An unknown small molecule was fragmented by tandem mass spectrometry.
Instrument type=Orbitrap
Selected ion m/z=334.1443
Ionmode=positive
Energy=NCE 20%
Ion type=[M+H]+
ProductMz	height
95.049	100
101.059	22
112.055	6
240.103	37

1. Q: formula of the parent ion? C18H21FNO4+
2. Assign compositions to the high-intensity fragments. 240.103 C12H15FNO3+, 112.055 C6H7FN+, 101.059 C5H9O2+, 95.049 C6H7O+
3. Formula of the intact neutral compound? C18H20FNO4
4. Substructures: amide, benzene ring, furan, aryl fluoride
5. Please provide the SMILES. Cc1ccc(CN(C(=O)C2OCCOC2C)c2ccc(F)cc2)o1
